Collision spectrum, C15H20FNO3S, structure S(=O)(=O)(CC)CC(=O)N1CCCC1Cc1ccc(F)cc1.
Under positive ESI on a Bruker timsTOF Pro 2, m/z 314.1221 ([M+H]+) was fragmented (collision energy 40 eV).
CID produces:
Low abundance | 112.0758 [C6H10NO+]	123.0609 [C8H8F+]	147.0609 [C10H8F+]	83.0295	148.0682 [C10H9F+]	115.0544 [C9H7+]	161.0763 [C11H10F+]
Less abundant | 135.0607 [C9H8F+]	163.0920 [C11H12F+]	180.1189 [C11H15FN+]
Abundant | 109.0452 [C7H6F+]
Ion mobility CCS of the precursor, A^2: 166.7
